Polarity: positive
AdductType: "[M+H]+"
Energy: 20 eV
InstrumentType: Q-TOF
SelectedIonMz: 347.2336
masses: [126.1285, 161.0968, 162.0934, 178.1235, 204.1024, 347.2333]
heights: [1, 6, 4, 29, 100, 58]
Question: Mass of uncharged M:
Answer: 346.2256
Question: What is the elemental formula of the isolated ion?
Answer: C20H31N2O3+
Question: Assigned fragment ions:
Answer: 204.1024 C12H14NO2+; 178.1235 C11H16NO+; 162.0934 C10H12NO+; 161.0968 C11H13O+
Question: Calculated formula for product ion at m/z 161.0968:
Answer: C11H13O+
Question: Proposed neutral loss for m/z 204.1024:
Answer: C8H17NO
Question: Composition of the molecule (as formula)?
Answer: C20H30N2O3
Question: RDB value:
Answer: 7
Question: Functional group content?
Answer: methoxy; urea; benzene ring
Question: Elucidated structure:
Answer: COc1cccc2c1CCN(C(=O)NCCC1CCOC(C)C1)CC2
